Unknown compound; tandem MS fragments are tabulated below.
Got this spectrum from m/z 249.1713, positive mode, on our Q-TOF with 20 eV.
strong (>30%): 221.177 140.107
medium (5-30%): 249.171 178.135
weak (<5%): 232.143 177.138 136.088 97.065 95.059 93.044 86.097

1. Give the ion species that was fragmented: [M+H]+
2. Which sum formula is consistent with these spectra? C13H20N4O
3. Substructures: lactam; tertiary amine; piperazine; pyrimidine
4. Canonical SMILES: CCCC1(C)C(=O)NCCN1Cc1cncnc1
5. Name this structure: 3-methyl-3-propyl-4-[(pyrimidin-5-yl)methyl]piperazin-2-one
